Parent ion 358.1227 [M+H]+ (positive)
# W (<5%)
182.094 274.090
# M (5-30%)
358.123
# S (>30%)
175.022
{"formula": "C18H19N3O3S", "precursor_ion": "C18H20N3O3S+", "fragments": "175.022 C10H7OS+", "smiles": "COC1CC(c2nnc(C)o2)N(C(=O)c2sc3ccccc3c2C)C1", "name": "2-[(2R,4S)-4-methoxy-1-(3-methyl-1-benzothiophene-2-carbonyl)pyrrolidin-2-yl]-5-methyl-1,3,4-oxadiazole", "instrument": "Bruker timsTOF Pro 2", "collision_energy": "20 eV", "ccs": "184.2"}
